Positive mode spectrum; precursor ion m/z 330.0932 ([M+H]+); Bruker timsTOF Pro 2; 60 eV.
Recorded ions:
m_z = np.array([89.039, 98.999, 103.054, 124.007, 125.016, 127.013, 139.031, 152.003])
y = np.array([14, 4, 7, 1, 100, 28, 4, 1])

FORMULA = C15H20ClNO3S
SMILES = CC(C)C(C(=O)N1CC(S(C)(=O)=O)C1)c1cccc(Cl)c1
